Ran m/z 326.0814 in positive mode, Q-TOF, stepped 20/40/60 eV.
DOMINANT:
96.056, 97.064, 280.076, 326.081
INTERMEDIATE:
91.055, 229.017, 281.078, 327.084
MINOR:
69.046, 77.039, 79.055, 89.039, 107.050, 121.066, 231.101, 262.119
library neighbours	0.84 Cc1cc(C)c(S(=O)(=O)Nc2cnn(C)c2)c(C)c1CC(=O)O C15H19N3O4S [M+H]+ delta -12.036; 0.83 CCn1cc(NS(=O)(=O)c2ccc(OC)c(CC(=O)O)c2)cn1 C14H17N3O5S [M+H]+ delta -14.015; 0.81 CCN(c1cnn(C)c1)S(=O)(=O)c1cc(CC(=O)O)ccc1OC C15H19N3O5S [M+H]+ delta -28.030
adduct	[M+H]+
formula	C13H15N3O5S
fragments	280.076 C12H14N3O3S+; 229.017 C9H9O5S+; 96.056 C4H6N3+; 91.055 C7H7+; 77.039 C6H5+
diagnostic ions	121.066 = methoxybenzyl; 107.050 = hydroxybenzyl; 91.055 = benzyl/tropylium; 77.039 = phenyl
smiles	COc1ccc(CC(=O)O)cc1S(=O)(=O)Nc1cnn(C)c1
